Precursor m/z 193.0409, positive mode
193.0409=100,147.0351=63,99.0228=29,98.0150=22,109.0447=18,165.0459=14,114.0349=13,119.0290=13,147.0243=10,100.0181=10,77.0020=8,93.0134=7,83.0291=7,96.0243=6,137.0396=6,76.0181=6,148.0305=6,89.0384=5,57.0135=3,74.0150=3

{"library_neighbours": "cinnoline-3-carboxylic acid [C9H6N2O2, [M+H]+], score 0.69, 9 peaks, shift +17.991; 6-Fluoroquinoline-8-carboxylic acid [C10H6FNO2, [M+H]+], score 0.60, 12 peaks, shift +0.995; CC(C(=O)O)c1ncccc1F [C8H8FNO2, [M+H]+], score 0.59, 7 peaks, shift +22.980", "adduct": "[M+H]+", "candidate_formulas": "C9H5FN2O2 (+0.6 ppm), C10H9O2P (-2.0 ppm), C11H9ClO (-3.0 ppm)", "formula": "C9H5FN2O2", "groups": "carboxylic acid; benzene ring; aryl fluoride", "smiles": "O=C(O)c1cc2ccc(F)cc2nn1", "instrument": "Orbitrap ID-X, MSn scans merged into one pseudo-MS2", "collision_energy": "stepped or merged NCE 20/40/45/60"}
